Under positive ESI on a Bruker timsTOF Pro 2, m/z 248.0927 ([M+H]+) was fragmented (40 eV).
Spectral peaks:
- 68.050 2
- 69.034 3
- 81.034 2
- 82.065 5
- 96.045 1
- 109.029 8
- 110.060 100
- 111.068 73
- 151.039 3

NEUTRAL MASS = 247.0845
PRECURSOR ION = C13H14NO4+
FRAGMENTS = 151.039 C8H7O3+; 111.068 C6H9NO+; 110.060 C6H8NO+; 109.029 C6H5O2+; 82.065 C5H8N+
FORMULA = C13H13NO4
RDBE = 8
GROUPS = benzene ring
SMILES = Cc1nc(COc2ccc3c(c2)OCO3)oc1C
